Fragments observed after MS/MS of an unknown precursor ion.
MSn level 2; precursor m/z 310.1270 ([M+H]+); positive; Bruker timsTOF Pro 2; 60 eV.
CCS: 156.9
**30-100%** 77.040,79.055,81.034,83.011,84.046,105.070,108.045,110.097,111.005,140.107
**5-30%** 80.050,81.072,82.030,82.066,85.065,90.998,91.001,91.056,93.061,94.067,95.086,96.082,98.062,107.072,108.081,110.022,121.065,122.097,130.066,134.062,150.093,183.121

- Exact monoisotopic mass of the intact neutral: 309.1188
- Give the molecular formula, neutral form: C13H18F3NO4
- Count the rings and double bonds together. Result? 4
- Structural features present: ester, amide, methoxy, piperidine, trifluoromethyl
- 2D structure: COC(=O)C1CC2C(CCC(C)N2C(=O)CC(F)(F)F)O1
